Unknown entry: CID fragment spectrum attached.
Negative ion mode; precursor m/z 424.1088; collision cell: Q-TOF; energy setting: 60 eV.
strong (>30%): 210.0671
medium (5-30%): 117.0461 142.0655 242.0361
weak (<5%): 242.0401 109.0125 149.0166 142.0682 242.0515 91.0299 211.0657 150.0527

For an [M-H]- ion, the uncharged species has mass 424.1088 + 1.0073 = 425.1161 Da.
formula_candidates=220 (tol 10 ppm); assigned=C20H19N5O4S; error=+0.7 ppm; rdbe=14
Proposed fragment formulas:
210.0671 C12H8N3O-, loss of C8H10N2O3S
117.0461 C7H5N2-, loss of C13H13N3O4S
Everything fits N-(2-{[5-(furan-2-yl)-4-phenyl-4H-1,2,4-triazol-3-yl]sulfanyl}acetyl)-2-(2-oxopyrrolidin-1-yl)acetamide, C20H19N5O4S, SMILES O=C(CN1CCCC1=O)NC(=O)CSc1nnc(-c2ccco2)n1-c1ccccc1.
Remember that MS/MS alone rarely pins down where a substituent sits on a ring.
